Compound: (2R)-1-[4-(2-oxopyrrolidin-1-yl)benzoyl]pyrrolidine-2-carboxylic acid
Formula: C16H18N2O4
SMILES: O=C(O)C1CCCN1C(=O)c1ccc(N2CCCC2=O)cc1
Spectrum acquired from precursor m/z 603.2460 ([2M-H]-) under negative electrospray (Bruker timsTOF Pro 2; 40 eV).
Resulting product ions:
160.0763=4 C10H10NO-
188.0702=3 C11H10NO2-
229.0989=4 C13H13N2O2-
255.1137=5 C15H15N2O2-
257.1283=13 C15H17N2O2-
301.1197=100 C16H17N2O4-
